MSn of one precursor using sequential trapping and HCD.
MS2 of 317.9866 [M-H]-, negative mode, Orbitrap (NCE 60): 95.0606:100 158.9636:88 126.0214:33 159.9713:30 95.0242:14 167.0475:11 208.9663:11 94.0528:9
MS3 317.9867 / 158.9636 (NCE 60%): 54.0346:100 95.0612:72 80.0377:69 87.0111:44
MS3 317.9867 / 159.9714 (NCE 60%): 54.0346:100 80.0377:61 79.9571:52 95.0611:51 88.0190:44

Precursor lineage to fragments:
C11H10Cl2N3O2S-, minus C5H7N2O2S gives C6H3Cl2N-
C11H10Cl2N3O2S-, minus C5H6N2O2S gives C6H4Cl2N-
Elemental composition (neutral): C11H11Cl2N3O2S. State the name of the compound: N-(3,4-dichlorophenyl)-1,3-dimethyl-1H-pyrazole-4-sulfonamide. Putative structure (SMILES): Cc1nn(C)cc1S(=O)(=O)Nc1ccc(Cl)c(Cl)c1.
